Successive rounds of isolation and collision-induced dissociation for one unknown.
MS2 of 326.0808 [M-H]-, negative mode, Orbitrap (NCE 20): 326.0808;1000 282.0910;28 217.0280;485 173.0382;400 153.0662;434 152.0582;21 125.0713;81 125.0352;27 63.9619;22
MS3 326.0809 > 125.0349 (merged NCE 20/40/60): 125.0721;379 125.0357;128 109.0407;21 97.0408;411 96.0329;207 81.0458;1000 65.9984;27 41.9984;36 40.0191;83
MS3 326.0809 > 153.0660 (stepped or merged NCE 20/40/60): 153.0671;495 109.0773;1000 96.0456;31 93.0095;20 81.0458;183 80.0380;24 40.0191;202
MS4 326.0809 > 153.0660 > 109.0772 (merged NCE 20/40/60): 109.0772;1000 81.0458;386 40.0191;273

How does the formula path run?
C13H16N3O5S- -(C6H7NO3S)-> C7H9N2O2- -(CO2)-> C6H9N2-
1. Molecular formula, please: C13H17N3O5S
2. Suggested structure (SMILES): CC1=NS(=O)(=O)N(CC)C=C1C(=O)OCc1c(C)noc1C
3. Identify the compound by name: (3,5-DIMETHYL-4-ISOXAZOLYL)METHYL 2-ETHYL-5-METHYL-2H-1,2,6-THIADIAZINE-4-CARBOXYLATE 1,1-DIOXIDE
